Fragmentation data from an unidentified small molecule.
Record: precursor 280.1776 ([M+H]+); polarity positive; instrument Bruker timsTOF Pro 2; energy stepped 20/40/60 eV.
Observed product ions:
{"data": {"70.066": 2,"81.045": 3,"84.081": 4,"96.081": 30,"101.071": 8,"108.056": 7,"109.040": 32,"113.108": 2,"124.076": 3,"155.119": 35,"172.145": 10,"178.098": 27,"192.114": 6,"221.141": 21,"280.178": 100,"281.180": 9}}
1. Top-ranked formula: C13H21N5O2
2. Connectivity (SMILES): CNC(=O)CN1CCC(NC(=O)c2c[nH]c(C)n2)CC1
3. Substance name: 2-methyl-N-{1-[(methylcarbamoyl)methyl]piperidin-4-yl}-1H-imidazole-4-carboxamide
